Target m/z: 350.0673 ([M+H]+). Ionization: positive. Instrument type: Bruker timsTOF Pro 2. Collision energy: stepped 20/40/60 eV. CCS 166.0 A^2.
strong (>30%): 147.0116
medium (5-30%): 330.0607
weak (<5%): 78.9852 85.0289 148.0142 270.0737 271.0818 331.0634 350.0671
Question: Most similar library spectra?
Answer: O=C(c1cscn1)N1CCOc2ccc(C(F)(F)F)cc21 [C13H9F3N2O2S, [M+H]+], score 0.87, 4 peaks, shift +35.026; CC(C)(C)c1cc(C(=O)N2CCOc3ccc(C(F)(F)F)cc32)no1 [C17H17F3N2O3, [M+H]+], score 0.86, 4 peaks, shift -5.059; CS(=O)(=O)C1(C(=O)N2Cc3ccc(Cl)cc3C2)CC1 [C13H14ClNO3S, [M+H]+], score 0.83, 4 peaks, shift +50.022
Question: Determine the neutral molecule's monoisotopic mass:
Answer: 349.0596
Question: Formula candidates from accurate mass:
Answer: C14H14F3NO4S (+1.3 ppm), C11H19Cl2F2N3OS (+1.8 ppm), C12H11N7O4S (+2.0 ppm), C11H16ClN5O4S (-3.2 ppm), C11H21ClFNO4S2 (+4.5 ppm); 100 CHNOPSFCl formulas within 10 ppm
Question: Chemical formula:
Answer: C14H14F3NO4S
Question: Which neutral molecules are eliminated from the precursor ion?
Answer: FH (hydrogen fluoride) to 330.0607
Question: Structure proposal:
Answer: CS(=O)(=O)C1(C(=O)N2CCOc3ccc(C(F)(F)F)cc32)CC1
Question: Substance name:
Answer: 4-(1-methanesulfonylcyclopropanecarbonyl)-6-(trifluoromethyl)-3,4-dihydro-2H-1,4-benzoxazine
